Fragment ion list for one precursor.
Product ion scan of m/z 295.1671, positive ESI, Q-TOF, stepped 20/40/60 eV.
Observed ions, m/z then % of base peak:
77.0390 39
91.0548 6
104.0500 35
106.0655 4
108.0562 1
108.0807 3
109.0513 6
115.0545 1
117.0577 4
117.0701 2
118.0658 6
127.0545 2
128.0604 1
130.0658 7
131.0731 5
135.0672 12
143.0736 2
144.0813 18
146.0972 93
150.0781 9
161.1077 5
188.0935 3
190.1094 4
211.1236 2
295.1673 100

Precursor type [M+H]+; M(neutral) = 295.1671 - 1.0073 = 294.1598 Da.
A 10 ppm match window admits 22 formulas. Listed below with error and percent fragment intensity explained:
C16H18N6 +1.8 ppm, 100%
C13H19FN6O -2.1 ppm, 100%
C13H22N6S -9.7 ppm, 99%
Rather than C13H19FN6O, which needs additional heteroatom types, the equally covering C16H18N6 is selected (+1.8 ppm, RDBE 11).
Key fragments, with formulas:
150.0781 C6H8N5+, loss of C10H11N
146.0972 C10H12N+, loss of C6H7N5
144.0813 C10H10N+, loss of C6H9N5
135.0672 C6H7N4+, loss of C10H12N2
130.0658 C9H8N+, loss of C7H11N5
104.0500 C7H6N+, loss of C9H13N5
77.0390 C6H5+, loss of C10H14N6; phenyl
Fragmentation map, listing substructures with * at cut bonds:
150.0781 *Nc1cc(C)nc2ncnn12
146.0972 *C1CCN(c2ccccc2)C1
144.0813 *C1CCN(c2ccccc2)C1
135.0672 *c1cc(C)nc2ncnn12
Result: N-{5-methyl-[1,2,4]triazolo[1,5-a]pyrimidin-7-yl}-1-phenylpyrrolidin-3-amine | C16H18N6 | Cc1cc(NC2CCN(c3ccccc3)C2)n2ncnc2n1
